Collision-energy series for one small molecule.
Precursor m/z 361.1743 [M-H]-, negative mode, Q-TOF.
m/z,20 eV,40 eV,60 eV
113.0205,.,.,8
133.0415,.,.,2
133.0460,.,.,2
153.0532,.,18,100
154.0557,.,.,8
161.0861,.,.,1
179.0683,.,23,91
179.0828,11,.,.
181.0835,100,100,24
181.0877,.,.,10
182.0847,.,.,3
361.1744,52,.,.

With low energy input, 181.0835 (C11H11F2-) is the prominent product ion; with high energy input, 153.0532 (C9H7F2-) is.
formula: C20H24F2N2O2
smiles: O=C1CCC(NC(=O)C2(c3cc(F)cc(F)c3)CCCC2)C2(CCC2)N1
